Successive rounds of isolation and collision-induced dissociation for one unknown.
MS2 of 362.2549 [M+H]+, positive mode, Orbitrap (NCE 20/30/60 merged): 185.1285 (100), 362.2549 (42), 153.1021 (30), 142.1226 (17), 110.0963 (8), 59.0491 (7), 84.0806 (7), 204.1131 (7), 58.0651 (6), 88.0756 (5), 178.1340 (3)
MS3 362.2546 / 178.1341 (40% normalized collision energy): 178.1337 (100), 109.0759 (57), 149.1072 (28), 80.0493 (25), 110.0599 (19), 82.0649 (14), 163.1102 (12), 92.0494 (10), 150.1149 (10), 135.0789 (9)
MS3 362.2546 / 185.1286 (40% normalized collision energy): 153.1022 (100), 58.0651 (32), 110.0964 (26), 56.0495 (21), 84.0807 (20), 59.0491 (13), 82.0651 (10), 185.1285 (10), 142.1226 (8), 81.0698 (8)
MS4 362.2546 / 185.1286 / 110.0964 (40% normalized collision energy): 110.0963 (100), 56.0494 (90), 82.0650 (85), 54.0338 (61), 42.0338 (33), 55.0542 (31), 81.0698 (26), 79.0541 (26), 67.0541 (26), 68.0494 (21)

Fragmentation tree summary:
C19H32N5O2+, minus C9H16N2O2 gives C10H16N3+
C19H32N5O2+, minus C10H15N3 gives C9H17N2O2+, minus C2H5NO2 gives C7H12N+
- From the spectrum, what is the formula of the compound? C19H31N5O2
- What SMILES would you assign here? COCCN1CCC(NC(=O)N2CCc3cnc(C(C)C)nc3C2)CC1
